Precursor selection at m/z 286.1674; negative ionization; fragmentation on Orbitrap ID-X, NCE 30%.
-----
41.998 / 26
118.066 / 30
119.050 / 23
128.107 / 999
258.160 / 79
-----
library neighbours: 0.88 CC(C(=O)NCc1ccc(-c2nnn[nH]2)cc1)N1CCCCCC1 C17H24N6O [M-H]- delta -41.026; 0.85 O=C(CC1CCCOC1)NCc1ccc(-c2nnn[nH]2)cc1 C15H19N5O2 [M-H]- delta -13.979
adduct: [M-H]-
formula: C15H21N5O
smiles: CCCC(C)CC(=O)NCc1ccc(-c2nn[nH]n2)cc1
